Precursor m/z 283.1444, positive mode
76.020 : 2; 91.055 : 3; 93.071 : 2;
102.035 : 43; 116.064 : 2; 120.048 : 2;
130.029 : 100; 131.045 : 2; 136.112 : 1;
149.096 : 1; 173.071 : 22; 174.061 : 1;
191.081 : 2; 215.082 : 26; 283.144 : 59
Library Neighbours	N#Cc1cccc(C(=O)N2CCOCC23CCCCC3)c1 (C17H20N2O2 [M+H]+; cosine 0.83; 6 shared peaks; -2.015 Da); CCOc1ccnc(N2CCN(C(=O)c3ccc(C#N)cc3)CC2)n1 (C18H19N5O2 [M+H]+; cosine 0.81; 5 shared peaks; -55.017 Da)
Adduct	[M+H-CH3OH]+
Neutral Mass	314.1630
Formula	C18H22N2O3
Fragments	215.082 C12H11N2O2+, 173.071 C10H9N2O+, 130.029 C8H4NO+, 102.035 C7H4N+, 91.055 C7H7+
Smiles	COC1CCCC1C1COCCN1C(=O)c1ccc(C#N)cc1
Name	4-[3-(2-methoxycyclopentyl)morpholine-4-carbonyl]benzonitrile
Instrument	Bruker timsTOF Pro 2
Collision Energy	stepped 20/40/60 eV
Ccs	176.0
